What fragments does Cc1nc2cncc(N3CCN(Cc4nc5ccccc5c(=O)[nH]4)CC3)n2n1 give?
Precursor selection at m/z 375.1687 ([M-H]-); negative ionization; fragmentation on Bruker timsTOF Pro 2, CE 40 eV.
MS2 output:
120.0445:4 121.0525:28[C5H5N4-] 144.0329:2[C6H2N5-] 145.0408:7[C8H5N2O-] 147.0556:2[C8H7N2O-] 147.0676:4[C7H7N4-] 148.0630:100[C6H6N5-] 158.0489:29[C7H4N5-] 159.0567:24[C9H7N2O-] 182.0721:3[C11H8N3-] 184.0521:7[C10H6N3O-] 185.0725:2[C11H9N2O-] 186.0695:3 198.0672:4[C11H8N3O-] 200.0830:49[C11H10N3O-] 214.0988:30[C12H12N3O-] 226.0986:3[C13H12N3O-] 280.1202:2 375.1673:6[C19H19N8O-]
